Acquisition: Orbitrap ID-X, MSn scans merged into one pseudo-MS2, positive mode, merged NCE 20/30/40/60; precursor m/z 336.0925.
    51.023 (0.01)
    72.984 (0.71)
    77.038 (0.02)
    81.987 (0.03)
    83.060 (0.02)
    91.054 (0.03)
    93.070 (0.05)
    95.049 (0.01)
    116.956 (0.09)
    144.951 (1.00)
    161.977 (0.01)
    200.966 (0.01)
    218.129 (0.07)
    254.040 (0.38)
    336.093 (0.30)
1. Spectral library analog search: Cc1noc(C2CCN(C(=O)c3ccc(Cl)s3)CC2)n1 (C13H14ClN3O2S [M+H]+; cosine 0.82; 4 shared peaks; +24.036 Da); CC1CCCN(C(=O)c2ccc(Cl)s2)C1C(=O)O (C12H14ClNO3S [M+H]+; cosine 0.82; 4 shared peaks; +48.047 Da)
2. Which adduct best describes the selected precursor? [M+H]+
3. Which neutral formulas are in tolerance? C14H14FN5O2S (0.0 ppm), C16H18ClN3OS (-2.1 ppm), C13H21NO5S2 (-2.7 ppm), C8H17Cl2F2N7O (+3.7 ppm); 39 CHNOPSFCl formulas within 5 ppm
4. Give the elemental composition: C16H18ClN3OS
5. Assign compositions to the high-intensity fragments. 254.040 C12H13ClNOS+, 218.129 C12H16N3O+, 144.951 C5H2ClOS+, 116.956 C4H2ClS+, 93.070 C7H9+, 91.054 C7H7+
6. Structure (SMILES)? Cc1cnn(C2CC3CCC(C2)N3C(=O)c2ccc(Cl)s2)c1
